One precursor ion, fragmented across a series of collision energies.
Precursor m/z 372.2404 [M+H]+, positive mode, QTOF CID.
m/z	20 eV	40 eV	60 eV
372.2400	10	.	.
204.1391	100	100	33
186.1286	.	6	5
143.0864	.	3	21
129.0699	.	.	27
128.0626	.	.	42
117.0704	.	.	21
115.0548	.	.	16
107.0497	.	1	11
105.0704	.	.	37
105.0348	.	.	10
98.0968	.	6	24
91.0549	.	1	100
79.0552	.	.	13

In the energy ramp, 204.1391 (C13H18NO+) starts as the base peak and 91.0549 (C7H7+) ends as it.
fragments: 204.1391 C13H18NO+, 143.0864 C11H11+, 129.0699 C10H9+, 128.0626 C10H8+, 117.0704 C9H9+, 115.0548 C9H7+, 107.0497 C7H7O+, 105.0704 C8H9+
formula: C20H29N5O2
smiles: OCC1(c2ccccc2)CCCN(Cc2nnnn2CC2CCOCC2)C1
